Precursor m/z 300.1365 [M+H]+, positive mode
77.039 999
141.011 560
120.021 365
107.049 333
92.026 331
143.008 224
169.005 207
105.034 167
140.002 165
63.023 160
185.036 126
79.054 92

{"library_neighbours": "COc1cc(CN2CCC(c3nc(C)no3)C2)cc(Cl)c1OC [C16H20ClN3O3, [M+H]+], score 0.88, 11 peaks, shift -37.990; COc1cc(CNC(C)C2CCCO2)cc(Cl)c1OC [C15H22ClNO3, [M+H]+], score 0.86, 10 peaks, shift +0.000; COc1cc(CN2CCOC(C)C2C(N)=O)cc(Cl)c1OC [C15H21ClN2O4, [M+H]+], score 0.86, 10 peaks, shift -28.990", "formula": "C15H22ClNO3", "name": "4-{[(3-chloro-4,5-dimethoxyphenyl)methyl]amino}cyclohexan-1-ol", "smiles": "COc1cc(CNC2CCC(O)CC2)cc(Cl)c1OC", "instrument": "Bruker timsTOF Pro 2", "collision_energy": "60 eV", "ccs": "176.0"}
